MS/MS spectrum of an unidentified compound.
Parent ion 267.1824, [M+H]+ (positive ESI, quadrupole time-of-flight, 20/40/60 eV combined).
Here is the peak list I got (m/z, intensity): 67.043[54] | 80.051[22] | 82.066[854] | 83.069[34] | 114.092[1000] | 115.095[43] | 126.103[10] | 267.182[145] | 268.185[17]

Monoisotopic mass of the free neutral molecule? 266.1743
Elemental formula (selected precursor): C13H23N4O2+
What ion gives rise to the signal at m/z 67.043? C4H5N+
Formula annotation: C13H22N4O2
What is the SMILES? CCc1nn(C)cc1NC(=O)C1CC(OC)CN1C
Compound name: (2S,4S)-N-(3-ethyl-1-methyl-1H-pyrazol-4-yl)-4-methoxy-1-methylpyrrolidine-2-carboxamide
